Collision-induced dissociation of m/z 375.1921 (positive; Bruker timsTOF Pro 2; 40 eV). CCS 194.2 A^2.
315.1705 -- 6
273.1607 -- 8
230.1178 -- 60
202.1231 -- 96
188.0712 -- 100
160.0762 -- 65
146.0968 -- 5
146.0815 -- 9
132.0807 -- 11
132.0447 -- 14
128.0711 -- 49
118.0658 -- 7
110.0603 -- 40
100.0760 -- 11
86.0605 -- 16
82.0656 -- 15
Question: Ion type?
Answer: [M+H]+
Question: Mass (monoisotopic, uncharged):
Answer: 374.1842
Question: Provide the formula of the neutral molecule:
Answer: C20H26N2O5
Question: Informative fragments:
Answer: 100.0760 = methylene-morpholinium
Question: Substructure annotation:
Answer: carboxylic acid; amide; lactam; benzene ring; morpholine
Question: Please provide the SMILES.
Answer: CC(C)c1ccc(N2CCC(C(=O)N3CCOC(CC(=O)O)C3)C2=O)cc1
